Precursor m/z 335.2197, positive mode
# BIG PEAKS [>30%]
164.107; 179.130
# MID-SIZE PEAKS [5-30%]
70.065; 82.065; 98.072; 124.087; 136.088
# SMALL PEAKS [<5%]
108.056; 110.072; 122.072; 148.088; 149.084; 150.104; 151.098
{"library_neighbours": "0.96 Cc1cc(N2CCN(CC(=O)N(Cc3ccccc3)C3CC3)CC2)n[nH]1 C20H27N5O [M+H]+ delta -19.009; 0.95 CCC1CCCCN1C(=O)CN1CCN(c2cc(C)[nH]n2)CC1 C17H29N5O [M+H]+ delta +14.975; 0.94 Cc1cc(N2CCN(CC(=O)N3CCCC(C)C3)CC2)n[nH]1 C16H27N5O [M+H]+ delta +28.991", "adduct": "[M+H]+", "candidate_formulas": "C16H26N6O2 (+2.1 ppm), C11H26F4N6O (+6.0 ppm), C18H35ClOS (+8.1 ppm), C13H27F5N4 (-9.5 ppm); 23 CHNOPSFCl formulas within 10 ppm", "formula": "C16H26N6O2", "fragments": "179.130 C9H15N4+, 164.107 C10H14NO+, 136.088 C7H10N3+", "smiles": "Cc1cc(N2CCN(CC(=O)N3CCCC(C(N)=O)C3)CC2)n[nH]1", "instrument": "Bruker timsTOF Pro 2", "collision_energy": "40 eV", "ccs": "183.7"}
